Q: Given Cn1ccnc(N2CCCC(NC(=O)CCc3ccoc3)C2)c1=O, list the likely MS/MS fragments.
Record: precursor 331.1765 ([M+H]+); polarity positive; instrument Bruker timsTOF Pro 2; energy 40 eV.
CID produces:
mz,intensity
81.0343,5
84.0816,5
138.0673,34
151.0875,6
163.0881,4
164.0825,41
192.1142,100
206.1190,11
